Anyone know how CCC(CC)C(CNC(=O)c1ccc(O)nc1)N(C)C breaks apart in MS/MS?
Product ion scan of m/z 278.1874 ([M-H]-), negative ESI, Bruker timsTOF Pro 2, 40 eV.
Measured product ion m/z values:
m/z=82.016 rel=6
m/z=93.023 rel=15 ann=C5H3NO-
m/z=94.030 rel=92 ann=C5H4NO-
m/z=121.017 rel=5 ann=C6H3NO2-
m/z=135.020 rel=87 ann=C6H3N2O2-
m/z=149.036 rel=100 ann=C7H5N2O2-
m/z=177.055 rel=24
m/z=192.078 rel=8 ann=C9H10N3O2-
m/z=205.092 rel=6
m/z=205.098 rel=34 ann=C11H13N2O2-
m/z=206.094 rel=7 ann=C10H12N3O2-
m/z=278.184 rel=16
CCS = 181.5
